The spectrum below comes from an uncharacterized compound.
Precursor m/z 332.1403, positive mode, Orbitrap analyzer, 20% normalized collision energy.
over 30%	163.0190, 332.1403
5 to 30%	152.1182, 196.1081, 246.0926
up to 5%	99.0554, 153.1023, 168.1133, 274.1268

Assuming [M+H]+, subtracting the adduct gives 332.1403 - 1.0073 = 331.1330 Da for the neutral.
29 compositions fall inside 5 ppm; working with C17H18FN3O3 (-0.6 ppm; RDBE 10).
Assign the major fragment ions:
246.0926 C14H13FNO2+, loss of C3H6N2O
196.1081 C9H14N3O2+, loss of C8H5FO
163.0190 C9H4FO2+, loss of C8H15N3O
152.1182 C8H14N3+, loss of C9H5FO3
Q: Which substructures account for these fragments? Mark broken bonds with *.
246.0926 *C1CCCN(C(=O)c2ccc(F)c3occc23)C1
196.1081 *C(=O)N1CCCC(N2CCNC2=O)C1
163.0190 *C(=O)c1ccc(F)c2occc12
With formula C17H18FN3O3, the structure that explains the spectrum is O=C(c1ccc(F)c2occc12)N1CCCC(N2CCNC2=O)C1.
